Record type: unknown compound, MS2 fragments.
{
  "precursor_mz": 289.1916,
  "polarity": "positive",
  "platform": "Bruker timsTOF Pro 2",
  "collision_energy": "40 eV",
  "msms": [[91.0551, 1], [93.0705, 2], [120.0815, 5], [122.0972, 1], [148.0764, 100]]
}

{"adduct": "[M+H]+", "precursor_ion": "C17H25N2O2+", "formula": "C17H24N2O2", "rdbe": "7", "groups": "amide", "smiles": "C1CCc2[nH]c(C(=O)NCC34CCCC3OCC4)cc2C1"}
